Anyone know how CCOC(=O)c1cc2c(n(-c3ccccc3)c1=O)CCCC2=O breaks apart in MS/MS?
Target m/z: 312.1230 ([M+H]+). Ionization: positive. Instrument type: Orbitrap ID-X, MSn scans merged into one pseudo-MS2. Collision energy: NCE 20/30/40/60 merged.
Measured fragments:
|| m/z || intensity ||
|| 154.0651 || 12 ||
|| 165.0700 || 6 ||
|| 167.0731 || 19 ||
|| 180.0809 || 7 ||
|| 182.0602 || 15 ||
|| 182.0965 || 6 ||
|| 196.0758 || 6 ||
|| 210.0551 || 7 ||
|| 210.0915 || 9 ||
|| 220.0758 || 10 ||
|| 236.0707 || 5 ||
|| 238.0862 || 23 ||
|| 248.0706 || 7 ||
|| 266.0810 || 86 ||
|| 284.0917 || 100 ||
|| 312.1228 || 15 ||
